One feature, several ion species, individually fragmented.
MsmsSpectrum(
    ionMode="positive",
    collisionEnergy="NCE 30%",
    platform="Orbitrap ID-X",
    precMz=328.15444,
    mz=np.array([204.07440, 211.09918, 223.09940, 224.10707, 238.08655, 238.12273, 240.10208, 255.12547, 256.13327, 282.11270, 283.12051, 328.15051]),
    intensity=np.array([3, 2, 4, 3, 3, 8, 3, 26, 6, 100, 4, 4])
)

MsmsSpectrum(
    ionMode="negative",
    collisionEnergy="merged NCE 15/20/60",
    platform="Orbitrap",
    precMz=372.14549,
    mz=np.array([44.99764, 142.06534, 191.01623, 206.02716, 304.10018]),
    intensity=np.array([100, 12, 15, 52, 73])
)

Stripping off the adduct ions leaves 327.1472 from 328.15444 as [M+H]+; 327.1473 from 372.14549 as [M+HCOO]-.
Provide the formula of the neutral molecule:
C19H21NO4
Peak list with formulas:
from the [M+HCOO]- precursor, 44.99764 CHO2-
Structural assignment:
O(CC)C(=O)c1c(C)n(CCO)c2c1cc(OC)c1ccccc12
